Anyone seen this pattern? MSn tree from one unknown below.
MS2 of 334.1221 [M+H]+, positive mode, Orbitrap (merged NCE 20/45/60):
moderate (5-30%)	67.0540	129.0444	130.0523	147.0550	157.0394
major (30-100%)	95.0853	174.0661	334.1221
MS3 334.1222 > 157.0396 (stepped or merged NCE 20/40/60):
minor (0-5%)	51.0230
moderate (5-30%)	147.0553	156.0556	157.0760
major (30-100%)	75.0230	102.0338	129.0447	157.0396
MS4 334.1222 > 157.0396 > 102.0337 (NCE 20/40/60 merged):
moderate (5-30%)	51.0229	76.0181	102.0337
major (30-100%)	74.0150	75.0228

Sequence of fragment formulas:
C16H20N3O3S+ -(C7H15NO2S)-> C9H5N2O+ -(C2HNO)-> C7H4N+
FORMULA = C16H19N3O3S
SMILES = CC1(C)CC(NC(=O)c2ccnc3ccncc23)CCS1(=O)=O
